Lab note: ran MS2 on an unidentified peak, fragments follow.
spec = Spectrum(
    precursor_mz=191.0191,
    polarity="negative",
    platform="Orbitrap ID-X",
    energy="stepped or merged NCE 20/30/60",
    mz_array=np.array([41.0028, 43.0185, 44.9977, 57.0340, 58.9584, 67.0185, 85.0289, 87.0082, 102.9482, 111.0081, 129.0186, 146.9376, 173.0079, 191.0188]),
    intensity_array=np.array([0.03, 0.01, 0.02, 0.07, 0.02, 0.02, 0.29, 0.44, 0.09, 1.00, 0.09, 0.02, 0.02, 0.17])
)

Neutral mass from [M-H]-: 191.0191 + 1.0073 = 192.0264 Da.
Formula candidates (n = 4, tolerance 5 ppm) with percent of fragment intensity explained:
C5H3F3N4O +2.5 ppm, 2%
C6H8O7 -3.3 ppm, 94%
C7H9FO3S +3.8 ppm, 89%
C6H8O7 accounts for the largest share of fragment intensity and is selected (-3.3 ppm, RDBE 3).
Fragment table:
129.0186 C5H5O4-, loss of CH2O3
111.0081 C5H3O3-, loss of CH4O4
87.0082 C3H3O3-, loss of C3H4O4
85.0289 C4H5O2-, loss of C2H2O5
57.0340 C3H5O-, loss of C3H2O6
Pretty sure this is citric acid, C6H8O7, SMILES O=C(O)CC(O)(CC(=O)O)C(=O)O.
What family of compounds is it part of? Tricarboxylic acids and derivatives
Reported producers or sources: Caenorhabditis elegans, Aronia melanocarpa, Vaccinium macrocarpon and 17 more
